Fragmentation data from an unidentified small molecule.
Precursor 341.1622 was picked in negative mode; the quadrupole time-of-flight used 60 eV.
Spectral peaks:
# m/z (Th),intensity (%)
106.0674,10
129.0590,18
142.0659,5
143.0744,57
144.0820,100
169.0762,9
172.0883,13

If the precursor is [M-H]-, then M = 341.1622 + 1.0073 = 342.1695 Da.
Accurate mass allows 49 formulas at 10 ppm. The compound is C18H22N4O3 (+0.8 ppm, 10 rings plus double bonds).
Candidate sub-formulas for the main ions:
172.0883 C10H10N3-, loss of C8H11NO3
106.0674 C7H8N-, loss of C11H13N3O3
Substructures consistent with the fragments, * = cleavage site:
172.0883 *c1nnn(-c2ccc(C)cc2)c1C
So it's Cc1ccc(-n2nnc(C(=O)N(CC(C)C(=O)O)C3CC3)c2C)cc1, which fits C18H22N4O3.
